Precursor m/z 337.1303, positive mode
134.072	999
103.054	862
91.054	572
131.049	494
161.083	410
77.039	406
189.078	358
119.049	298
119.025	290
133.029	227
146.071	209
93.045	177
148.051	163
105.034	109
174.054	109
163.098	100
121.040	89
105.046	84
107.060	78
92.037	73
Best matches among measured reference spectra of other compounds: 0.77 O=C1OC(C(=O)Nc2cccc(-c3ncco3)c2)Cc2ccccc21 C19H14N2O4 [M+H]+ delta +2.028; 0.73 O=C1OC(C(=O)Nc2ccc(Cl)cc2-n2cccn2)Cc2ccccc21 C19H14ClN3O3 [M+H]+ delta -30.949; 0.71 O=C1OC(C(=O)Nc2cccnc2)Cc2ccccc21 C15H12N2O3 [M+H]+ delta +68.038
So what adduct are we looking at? [M+H]+
Formula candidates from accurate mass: C13H25ClF3O2P (-0.8 ppm), C18H16N4O3 (+2.3 ppm), C12H17N8O2P (+5.4 ppm), C14H22ClFN2O4 (-6.5 ppm), C13H22F2N4S2 (-7.1 ppm); 66 CHNOPSFCl formulas within 10 ppm
What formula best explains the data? C18H16N4O3
For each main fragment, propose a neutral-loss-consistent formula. 189.078 C9H9N4O+; 161.083 C8H9N4+; 134.072 C7H8N3+; 131.049 C9H7O+; 119.049 C8H7O+; 103.054 C8H7+; 91.054 C7H7+; 77.039 C6H5+
What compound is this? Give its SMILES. c1(C)nn(C)c2ncc(NC(=O)C3Cc4ccccc4C(=O)O3)cc12
Which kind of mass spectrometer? Bruker timsTOF Pro 2
Collision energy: 60 eV
CCS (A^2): 185.4
